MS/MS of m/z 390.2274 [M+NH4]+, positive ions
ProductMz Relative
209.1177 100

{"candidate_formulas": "C22H28O5 (-0.3 ppm), C16H21FN10 (+0.3 ppm), C14H30ClFN4O4 (-1.0 ppm), C12H30Cl2N8O (+4.3 ppm); 29 CHNOPSFCl formulas within 5 ppm", "formula": "C22H28O5", "precursor_ion": "C22H32NO5+", "fragments": "209.1177 C12H17O3+", "smiles": "C=CCc1ccc(OC(C)Cc2cc(OC)c(OC)c(OC)c2)c(OC)c1", "instrument": "Orbitrap ID-X", "collision_energy": "NCE 15"}
